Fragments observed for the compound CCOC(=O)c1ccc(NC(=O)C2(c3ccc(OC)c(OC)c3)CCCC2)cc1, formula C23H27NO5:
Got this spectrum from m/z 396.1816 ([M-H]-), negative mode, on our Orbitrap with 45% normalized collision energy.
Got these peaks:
strong (>30%): 189.091
medium (5-30%): 175.076 190.099 192.065
